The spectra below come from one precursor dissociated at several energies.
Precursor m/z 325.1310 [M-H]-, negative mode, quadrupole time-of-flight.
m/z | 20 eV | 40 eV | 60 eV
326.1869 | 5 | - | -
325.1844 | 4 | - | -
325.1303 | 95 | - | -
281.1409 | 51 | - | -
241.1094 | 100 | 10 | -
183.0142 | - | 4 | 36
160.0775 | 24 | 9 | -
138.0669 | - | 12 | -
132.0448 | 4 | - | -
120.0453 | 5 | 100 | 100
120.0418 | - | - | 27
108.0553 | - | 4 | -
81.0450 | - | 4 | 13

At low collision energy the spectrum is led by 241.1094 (C13H13N4O-); at high energy, 120.0453 (C7H6NO-) takes over.
fragments	281.1409 C16H17N4O-, 241.1094 C13H13N4O-, 120.0453 C7H6NO-
formula	C17H18N4O3
smiles	O=C(O)c1cccc(C(=O)NCc2nnc(C3CC3)n2C2CC2)c1
name	3-{[(4,5-dicyclopropyl-4H-1,2,4-triazol-3-yl)methyl]carbamoyl}benzoic acid
